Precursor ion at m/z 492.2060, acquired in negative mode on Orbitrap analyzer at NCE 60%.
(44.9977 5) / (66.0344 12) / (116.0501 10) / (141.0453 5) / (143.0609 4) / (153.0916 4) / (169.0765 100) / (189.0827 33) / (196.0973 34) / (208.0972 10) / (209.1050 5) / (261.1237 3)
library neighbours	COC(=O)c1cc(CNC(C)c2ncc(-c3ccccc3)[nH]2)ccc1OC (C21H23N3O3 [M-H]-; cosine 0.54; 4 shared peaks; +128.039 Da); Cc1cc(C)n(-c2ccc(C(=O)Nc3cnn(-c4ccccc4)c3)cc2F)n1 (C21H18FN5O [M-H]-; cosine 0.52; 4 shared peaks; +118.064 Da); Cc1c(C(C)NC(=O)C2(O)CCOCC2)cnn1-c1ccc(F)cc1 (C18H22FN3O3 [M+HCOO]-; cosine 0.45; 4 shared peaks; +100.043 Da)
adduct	[M+HCOO]-
neutral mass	447.2082
formula	C22H27F2N5O3
precursor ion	C23H28F2N5O5-
smiles	CC(F)(F)c1ccc(Cn2cc(CCNC(=O)C34CCC(C(=O)O)(CC3)CC4)nn2)nc1
